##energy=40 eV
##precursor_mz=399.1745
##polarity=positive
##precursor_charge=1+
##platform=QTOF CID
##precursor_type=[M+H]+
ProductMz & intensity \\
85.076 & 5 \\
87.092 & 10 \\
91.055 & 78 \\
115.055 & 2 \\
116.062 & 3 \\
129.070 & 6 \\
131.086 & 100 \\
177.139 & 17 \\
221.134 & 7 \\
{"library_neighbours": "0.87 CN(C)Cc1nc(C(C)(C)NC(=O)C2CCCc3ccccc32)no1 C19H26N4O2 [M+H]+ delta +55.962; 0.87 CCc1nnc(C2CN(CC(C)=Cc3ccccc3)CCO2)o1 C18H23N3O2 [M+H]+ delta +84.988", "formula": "C22H26N2O3S", "fragments": "131.086 C10H11+; 91.055 C7H7+; 87.092 C4H11N2+", "groups": "amide; sulfonamide; benzene ring; piperazine", "smiles": "O=C(Cc1ccc2c(c1)CCC2)N1CCN(S(=O)(=O)Cc2ccccc2)CC1"}
